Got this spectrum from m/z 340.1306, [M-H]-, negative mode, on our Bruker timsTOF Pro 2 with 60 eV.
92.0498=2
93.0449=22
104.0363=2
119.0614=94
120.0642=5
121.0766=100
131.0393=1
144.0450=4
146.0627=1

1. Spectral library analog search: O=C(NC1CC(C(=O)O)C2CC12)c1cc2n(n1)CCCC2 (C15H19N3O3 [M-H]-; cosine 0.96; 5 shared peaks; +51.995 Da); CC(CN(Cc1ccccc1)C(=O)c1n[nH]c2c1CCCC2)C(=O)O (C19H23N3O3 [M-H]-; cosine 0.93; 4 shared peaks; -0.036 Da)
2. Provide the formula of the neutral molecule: C18H19N3O4
3. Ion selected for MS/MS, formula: C18H18N3O4-
4. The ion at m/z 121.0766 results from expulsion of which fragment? C11H9NO4
5. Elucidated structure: O=C(NC(C(=O)O)c1ccc2c(c1)CCO2)c1cnn2c1CCCC2
